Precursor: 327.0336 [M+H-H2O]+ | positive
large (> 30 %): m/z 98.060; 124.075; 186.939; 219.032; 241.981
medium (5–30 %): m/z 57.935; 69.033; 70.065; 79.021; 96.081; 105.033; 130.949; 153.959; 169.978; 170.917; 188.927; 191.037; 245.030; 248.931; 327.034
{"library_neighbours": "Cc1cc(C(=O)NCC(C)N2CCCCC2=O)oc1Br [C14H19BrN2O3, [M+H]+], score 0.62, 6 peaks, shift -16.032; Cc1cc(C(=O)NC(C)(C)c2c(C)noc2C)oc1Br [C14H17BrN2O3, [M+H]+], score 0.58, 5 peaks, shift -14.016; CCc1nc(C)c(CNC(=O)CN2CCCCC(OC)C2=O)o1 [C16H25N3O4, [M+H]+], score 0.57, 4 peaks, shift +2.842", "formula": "C13H17BrN2O4", "diagnostic_ions": "70.065 = pyrrolinium (proline/pyrrolidine immonium)", "groups": "amide, lactam, alcohol, furan, aryl bromide", "smiles": "o1c(C(=O)NCC(O)CN2CCCC2=O)cc(C)c1Br", "instrument": "Orbitrap ID-X", "collision_energy": "stepped or merged NCE 20/30/60"}
